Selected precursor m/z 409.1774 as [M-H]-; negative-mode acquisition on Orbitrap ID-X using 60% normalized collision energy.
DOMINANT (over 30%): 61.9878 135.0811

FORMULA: C23H26N2O5
FRAGMENTS: 135.0811 C9H11O-
SMILES: CC(C)c1ccc(OCC(=O)NCC2CC(=O)N(c3ccc4c(c3)OCO4)C2)cc1
